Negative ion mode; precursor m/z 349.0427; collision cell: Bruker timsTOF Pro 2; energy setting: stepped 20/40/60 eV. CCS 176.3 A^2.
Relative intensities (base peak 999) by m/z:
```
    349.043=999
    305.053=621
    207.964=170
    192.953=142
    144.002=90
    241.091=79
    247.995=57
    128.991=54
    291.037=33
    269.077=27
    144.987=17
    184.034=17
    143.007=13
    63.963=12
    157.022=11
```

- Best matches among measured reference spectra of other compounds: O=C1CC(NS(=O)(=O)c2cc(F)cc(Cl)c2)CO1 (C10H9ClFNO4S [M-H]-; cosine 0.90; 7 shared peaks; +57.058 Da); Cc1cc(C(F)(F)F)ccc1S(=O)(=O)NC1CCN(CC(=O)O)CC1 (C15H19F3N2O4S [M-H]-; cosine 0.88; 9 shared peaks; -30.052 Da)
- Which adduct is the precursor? [M-H]-
- Empirical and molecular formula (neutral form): C13H16ClFN2O4S
- What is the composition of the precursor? C13H15ClFN2O4S-
- SMILES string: O=C(O)CN1CCC(NS(=O)(=O)c2cc(F)cc(Cl)c2)CC1
